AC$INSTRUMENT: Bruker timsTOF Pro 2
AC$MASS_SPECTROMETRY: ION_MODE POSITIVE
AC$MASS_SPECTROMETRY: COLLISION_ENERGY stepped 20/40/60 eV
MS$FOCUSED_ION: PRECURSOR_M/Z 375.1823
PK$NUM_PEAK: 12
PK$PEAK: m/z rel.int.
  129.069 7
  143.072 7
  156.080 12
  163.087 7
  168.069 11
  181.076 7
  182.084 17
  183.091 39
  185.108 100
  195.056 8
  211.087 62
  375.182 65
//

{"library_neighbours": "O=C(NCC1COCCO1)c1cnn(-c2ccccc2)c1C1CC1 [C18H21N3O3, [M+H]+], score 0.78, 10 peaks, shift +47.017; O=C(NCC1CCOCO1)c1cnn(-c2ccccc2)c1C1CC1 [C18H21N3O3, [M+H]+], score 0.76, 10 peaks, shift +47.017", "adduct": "[M+H]+", "formula": "C22H22N4O2", "precursor_ion": "C22H23N4O2+", "smiles": "CN1CCOc2ccc(NC(=O)c3cnn(-c4ccccc4)c3C3CC3)cc21"}
